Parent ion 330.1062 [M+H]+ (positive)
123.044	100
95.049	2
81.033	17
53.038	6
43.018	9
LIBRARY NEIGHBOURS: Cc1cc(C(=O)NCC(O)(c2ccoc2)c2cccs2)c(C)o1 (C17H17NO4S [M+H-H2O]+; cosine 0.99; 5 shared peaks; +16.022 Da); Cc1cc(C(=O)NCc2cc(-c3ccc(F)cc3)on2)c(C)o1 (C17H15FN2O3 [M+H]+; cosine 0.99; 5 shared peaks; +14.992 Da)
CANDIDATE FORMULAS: C10H20ClN3O7 (-0.2 ppm), C14H14F3N3O3 (+0.6 ppm), C12H25ClNO3PS (+2.4 ppm), C9H15ClF3N7O (+3.2 ppm), C11H16ClN7O3 (-4.2 ppm); 34 CHNOPSFCl formulas within 5 ppm
FORMULA: C14H14F3N3O3
FRAGMENTS: 123.044 C7H7O2+; 81.033 C5H5O+; 53.038 C4H5+; 43.018 C2H3O+
SMILES: Cc1cc(C(=O)NCCn2nc(C(F)(F)F)ccc2=O)c(C)o1
INSTRUMENT: Orbitrap ID-X
COLLISION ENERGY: NCE 60%
